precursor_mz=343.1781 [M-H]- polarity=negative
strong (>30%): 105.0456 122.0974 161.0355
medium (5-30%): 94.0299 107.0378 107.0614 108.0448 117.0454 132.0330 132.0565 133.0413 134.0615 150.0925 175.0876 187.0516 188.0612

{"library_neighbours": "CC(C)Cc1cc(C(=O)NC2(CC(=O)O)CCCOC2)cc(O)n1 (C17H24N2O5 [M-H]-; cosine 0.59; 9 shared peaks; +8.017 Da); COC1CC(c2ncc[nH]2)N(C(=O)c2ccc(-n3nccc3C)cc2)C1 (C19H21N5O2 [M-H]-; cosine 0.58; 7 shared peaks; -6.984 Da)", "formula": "C18H24N4O3", "smiles": "COC1CC(c2ncc[nH]2)N(C(=O)c2cc(O)nc(CC(C)C)c2)C1", "instrument": "Bruker timsTOF Pro 2", "collision_energy": "60 eV", "ccs": "186.0"}
